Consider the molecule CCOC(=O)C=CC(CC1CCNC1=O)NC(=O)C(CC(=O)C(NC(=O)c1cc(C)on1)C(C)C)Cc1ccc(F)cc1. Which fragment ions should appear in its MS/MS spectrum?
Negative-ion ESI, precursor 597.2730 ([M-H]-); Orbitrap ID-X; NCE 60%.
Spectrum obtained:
82.029 | 100 <C4H4NO->
94.029 | 2 <C5H4NO->
112.040 | 2 <C5H6NO2->
124.064 | 3 <C6H8N2O->
184.037 | 3
185.033 | 9
255.038 | 3
